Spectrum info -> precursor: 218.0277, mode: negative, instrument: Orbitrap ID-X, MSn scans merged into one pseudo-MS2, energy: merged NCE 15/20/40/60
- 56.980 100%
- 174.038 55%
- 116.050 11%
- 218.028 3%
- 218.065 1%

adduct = [M-H]-
formula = C11H9NO2S
fragments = 174.038 C10H8NS-
neutral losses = CO2 (carbon dioxide) to 174.038
groups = carboxylic acid, benzene ring, thiazole
smiles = O=C(O)c1cnc(Cc2ccccc2)s1
